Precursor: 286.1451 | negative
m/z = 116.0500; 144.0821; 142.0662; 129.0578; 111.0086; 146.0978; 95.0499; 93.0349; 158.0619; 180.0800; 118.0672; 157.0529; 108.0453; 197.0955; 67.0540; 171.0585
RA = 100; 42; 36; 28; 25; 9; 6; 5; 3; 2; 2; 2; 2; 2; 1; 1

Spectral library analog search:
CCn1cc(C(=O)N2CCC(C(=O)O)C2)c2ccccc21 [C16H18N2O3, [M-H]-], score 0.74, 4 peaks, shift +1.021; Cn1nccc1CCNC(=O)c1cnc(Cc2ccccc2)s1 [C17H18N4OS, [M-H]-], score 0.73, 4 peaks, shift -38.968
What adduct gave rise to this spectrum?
[M-H]-
Which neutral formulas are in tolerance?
C17H21NO3 (+0.8 ppm), C12H24F3NOS (-2.4 ppm), C11H23F2NO5 (-7.1 ppm); 16 CHNOPSFCl formulas within 10 ppm
State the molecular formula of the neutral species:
C17H21NO3
Write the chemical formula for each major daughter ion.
144.0821 C10H10N-, 142.0662 C10H8N-, 116.0500 C8H6N-
Tentative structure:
O=C(CC1(C(=O)O)CCC1)N1CCCCc2ccccc21
What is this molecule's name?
1-[2-oxo-2-(2,3,4,5-tetrahydro-1H-1-benzazepin-1-yl)ethyl]cyclobutane-1-carboxylic acid
Instrument:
Bruker timsTOF Pro 2
Energy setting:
60 eV
Collision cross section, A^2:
170.8
